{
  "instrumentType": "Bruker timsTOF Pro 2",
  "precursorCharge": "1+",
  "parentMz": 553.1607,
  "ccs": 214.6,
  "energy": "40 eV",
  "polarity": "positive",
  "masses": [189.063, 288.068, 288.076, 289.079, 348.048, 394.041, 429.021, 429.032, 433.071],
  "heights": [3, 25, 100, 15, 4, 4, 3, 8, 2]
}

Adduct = [2M+Na]+
Formula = C12H12FN3O3
